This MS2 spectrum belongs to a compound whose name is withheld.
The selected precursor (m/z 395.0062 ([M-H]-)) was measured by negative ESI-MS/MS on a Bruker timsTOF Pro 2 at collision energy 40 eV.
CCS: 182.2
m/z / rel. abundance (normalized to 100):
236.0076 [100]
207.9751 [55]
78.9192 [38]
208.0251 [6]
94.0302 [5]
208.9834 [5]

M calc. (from [M-H]-): 395.0062 + 1.0073 = 396.0135 Da
The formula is C16H17BrN2O3S (-2.1 ppm, RDBE 9).
Peak-by-peak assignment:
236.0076 C11H11BrN-, loss of C5H5NO3S
207.9751 C9H7BrN-, loss of C7H9NO3S
94.0302 C5H4NO-, loss of C11H12BrNO2S
78.9192 Br-, loss of C16H16N2O3S; bromide
Possible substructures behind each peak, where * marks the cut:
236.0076 *N1CC2(CCC2)c2cc(Br)ccc21
94.0302 *Cc1cc(C)on1
This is 5'-bromo-1'-[(5-methyl-1,2-oxazol-3-yl)methanesulfonyl]-1',2'-dihydrospiro[cyclobutane-1,3'-indole] (C16H17BrN2O3S): S(=O)(=O)(Cc1cc(C)on1)N1CC2(CCC2)c2cc(Br)ccc21
